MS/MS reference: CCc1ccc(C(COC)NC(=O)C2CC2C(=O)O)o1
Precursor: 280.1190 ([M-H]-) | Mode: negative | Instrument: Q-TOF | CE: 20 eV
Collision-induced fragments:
mass: 83.0505 136.0771 148.0767 204.1033 221.1053 236.1295 248.0930 280.1197
RelativeIntensity: 4 3 3 100 4 26 34 44
annotation: [C5H7O-] [C8H10NO-] [C9H10NO-] [C12H14NO2-] [C12H15NO3-] [C13H18NO3-] [C13H14NO4-] [C14H18NO5-]
